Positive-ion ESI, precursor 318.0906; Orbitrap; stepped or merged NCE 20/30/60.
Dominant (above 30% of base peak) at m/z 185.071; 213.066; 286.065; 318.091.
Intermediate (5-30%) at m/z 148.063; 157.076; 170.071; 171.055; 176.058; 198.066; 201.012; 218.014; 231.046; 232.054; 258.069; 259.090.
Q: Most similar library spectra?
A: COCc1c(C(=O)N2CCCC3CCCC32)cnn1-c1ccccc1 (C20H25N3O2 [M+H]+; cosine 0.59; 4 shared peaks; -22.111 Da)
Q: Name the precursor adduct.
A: [M+H]+
Q: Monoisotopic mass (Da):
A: 317.0834
Q: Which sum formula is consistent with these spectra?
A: C15H15N3O3S
Q: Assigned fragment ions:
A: 286.065 C14H12N3O2S+; 258.069 C13H12N3OS+; 232.054 C11H10N3OS+; 201.012 C10H5N2OS+; 198.066 C11H8N3O+; 170.071 C10H8N3+
Q: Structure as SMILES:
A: c1cccc2[nH]c3c(=O)n(C)c(SC(C)C(=O)OC)nc3c12
